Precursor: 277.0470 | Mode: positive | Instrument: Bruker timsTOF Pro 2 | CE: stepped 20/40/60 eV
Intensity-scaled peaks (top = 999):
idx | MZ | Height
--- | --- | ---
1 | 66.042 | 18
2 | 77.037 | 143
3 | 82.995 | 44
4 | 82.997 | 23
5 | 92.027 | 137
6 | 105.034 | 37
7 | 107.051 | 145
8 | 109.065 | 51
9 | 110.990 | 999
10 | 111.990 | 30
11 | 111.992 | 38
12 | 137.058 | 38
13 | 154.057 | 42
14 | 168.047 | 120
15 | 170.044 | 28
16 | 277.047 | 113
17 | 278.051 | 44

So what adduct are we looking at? [M+H-H2O]+
Which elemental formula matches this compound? C13H14N2O2S2
Precursor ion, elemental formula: C13H13N2OS2+
What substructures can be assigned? amide; thiophene
Candidate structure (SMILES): CC(CNC(=O)c1cccs1)NC(=O)c1cccs1
